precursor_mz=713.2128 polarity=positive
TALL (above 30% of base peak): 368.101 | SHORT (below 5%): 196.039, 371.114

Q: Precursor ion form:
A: [2M+Na]+
Q: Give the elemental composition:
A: C20H15N3O3
Q: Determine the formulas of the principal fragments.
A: 368.101 C20H15N3NaO3+
Q: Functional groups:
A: ester; benzene ring; pyridine; pyrimidine
Q: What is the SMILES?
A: Cc1ccc2nc(COC(=O)c3ccc4ccccc4n3)cc(=O)n2c1
Q: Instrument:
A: Bruker timsTOF Pro 2
Q: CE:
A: 60 eV
Q: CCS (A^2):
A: 241.0
